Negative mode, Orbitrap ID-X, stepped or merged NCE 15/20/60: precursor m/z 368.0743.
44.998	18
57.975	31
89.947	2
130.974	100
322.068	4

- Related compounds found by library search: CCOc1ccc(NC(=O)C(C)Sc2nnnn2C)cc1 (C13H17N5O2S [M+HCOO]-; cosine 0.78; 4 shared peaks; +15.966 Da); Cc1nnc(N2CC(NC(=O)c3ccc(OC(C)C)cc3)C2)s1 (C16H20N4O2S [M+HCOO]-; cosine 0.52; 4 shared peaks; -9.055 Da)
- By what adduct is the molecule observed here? [M+HCOO]-
- Candidate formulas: C14H17N3O2S2 (-0.4 ppm), C9H9F4N7O2 (+2.2 ppm), C8H20Cl2FN5OS (+3.5 ppm), C14H12ClF2N5 (+3.6 ppm); 39 CHNOPSFCl formulas within 5 ppm
- What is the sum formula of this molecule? C14H17N3O2S2
- MS2 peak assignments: 322.068 C14H16N3O2S2-; 130.974 C3H3N2S2-
- Name: N-(4-ethoxyphenyl)-3-[(5-methyl-1,3,4-thiadiazol-2-yl)sulfanyl]propanamide
- Assigned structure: CCOc1ccc(NC(=O)CCSc2nnc(C)s2)cc1
